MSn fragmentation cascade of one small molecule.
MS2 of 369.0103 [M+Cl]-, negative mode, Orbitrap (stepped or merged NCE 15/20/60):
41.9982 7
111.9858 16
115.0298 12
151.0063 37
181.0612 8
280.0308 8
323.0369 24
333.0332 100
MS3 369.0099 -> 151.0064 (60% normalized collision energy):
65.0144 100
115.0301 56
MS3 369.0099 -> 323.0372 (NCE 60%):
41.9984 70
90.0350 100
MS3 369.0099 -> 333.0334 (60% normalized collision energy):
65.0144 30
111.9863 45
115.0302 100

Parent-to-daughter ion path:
C13H11Cl2N6OS- -(NS)-> C13H11Cl2N5O-
C13H11Cl2N6OS- -(ClH)-> C13H10ClN6OS-
formula	C13H11ClN6OS
smiles	Cc1ncc(CNC(=O)c2ccc(-n3cnnn3)cc2Cl)s1
